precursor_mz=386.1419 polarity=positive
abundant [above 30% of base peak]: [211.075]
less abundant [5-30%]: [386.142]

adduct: [M+H]+
candidate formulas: C21H23NO4S (-0.4 ppm), C10H19F3N9O2P (-1.3 ppm), C22H19N5S (-3.9 ppm), C8H20ClF4N9O2 (-4.8 ppm); 54 CHNOPSFCl formulas within 5 ppm
formula: C21H23NO4S
precursor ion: C21H24NO4S+
smiles: COC(=O)CSC1CCN(C(=O)c2ccc(-c3cccc(OC)c3)cc2)C1
instrument: Orbitrap ID-X
collision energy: NCE 20%
